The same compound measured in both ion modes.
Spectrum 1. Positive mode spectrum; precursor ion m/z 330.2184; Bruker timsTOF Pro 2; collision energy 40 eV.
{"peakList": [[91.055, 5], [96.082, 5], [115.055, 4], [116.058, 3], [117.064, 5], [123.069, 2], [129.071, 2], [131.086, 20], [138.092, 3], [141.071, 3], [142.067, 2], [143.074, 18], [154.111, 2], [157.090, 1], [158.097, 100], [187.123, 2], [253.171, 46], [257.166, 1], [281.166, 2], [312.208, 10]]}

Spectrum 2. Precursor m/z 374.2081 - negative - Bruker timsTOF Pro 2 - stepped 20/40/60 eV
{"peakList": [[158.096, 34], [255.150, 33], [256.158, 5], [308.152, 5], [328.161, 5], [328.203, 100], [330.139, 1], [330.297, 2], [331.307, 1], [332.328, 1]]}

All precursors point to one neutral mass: 329.2111 from 330.2184 as [M+H]+, 329.2099 from 374.2081 as [M+HCOO]-.
1. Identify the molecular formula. C19H27N3O2
2. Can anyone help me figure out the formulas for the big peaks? from the [M+H]+ precursor, 312.208 C19H26N3O+, 253.171 C17H21N2+, 158.097 C11H12N+, 143.074 C10H9N+, 131.086 C10H11+
3. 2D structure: CNC(=O)CC1(O)CCCN(Cc2ccccc2C(C)(C)C#N)C1
4. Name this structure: 2-(1-{[2-(1-cyano-1-methylethyl)phenyl]methyl}-3-hydroxypiperidin-3-yl)-N-methylacetamide
